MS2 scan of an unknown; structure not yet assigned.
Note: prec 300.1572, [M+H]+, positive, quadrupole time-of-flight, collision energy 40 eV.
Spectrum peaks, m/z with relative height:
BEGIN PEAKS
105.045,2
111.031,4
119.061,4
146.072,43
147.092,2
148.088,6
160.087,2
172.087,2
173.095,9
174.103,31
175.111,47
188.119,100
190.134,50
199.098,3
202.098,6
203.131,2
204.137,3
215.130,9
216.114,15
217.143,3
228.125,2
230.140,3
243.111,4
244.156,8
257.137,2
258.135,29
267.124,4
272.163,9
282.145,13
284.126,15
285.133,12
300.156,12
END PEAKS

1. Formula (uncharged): C14H17N7O
2. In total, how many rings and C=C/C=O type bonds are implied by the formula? 10
3. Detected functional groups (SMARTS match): amide, pyridine, pyrazole
4. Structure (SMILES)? Cc1nn(C)c2nc(C(C)C)cc(C(=O)Nc3nnc[nH]3)c12
5. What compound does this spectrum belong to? 1,3-dimethyl-6-(propan-2-yl)-N-(4H-1,2,4-triazol-3-yl)-1H-pyrazolo[3,4-b]pyridine-4-carboxamide
